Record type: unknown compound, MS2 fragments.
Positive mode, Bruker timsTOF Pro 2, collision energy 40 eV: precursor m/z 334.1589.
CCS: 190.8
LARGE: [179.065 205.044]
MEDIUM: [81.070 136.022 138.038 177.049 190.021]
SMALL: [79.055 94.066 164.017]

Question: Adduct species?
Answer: [M+H]+
Question: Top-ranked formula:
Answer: C17H23N3O2S
Question: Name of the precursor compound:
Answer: N-(2-cyclopropyl-2-methoxypropyl)-1-methyl-4-(2-methyl-1,3-thiazol-4-yl)-1H-pyrrole-2-carboxamide
Question: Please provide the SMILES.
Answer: COC(C)(CNC(=O)c1cc(-c2csc(C)n2)cn1C)C1CC1
